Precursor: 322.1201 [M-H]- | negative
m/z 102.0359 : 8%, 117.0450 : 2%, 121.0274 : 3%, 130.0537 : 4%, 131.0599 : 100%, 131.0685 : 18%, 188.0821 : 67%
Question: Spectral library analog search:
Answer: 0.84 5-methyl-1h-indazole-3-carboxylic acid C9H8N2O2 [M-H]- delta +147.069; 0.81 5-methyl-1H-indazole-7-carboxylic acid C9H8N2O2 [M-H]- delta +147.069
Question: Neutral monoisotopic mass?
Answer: 323.1270
Question: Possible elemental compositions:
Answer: C18H17N3O3 (+1.2 ppm), C11H23ClN5O2P (-1.3 ppm), C9H20F3N3O6 (-9.4 ppm); 42 CHNOPSFCl formulas within 10 ppm
Question: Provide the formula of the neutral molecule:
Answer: C18H17N3O3
Question: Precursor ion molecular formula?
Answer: C18H16N3O3-
Question: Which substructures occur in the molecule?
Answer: carboxylic acid; amide; benzene ring; pyrazole
Question: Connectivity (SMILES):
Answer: CN(Cc1ccc(C(=O)O)cc1)C(=O)Cn1ncc2ccccc21
Question: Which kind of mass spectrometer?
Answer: Bruker timsTOF Pro 2
Question: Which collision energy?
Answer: 40 eV
Question: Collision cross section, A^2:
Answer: 185.9
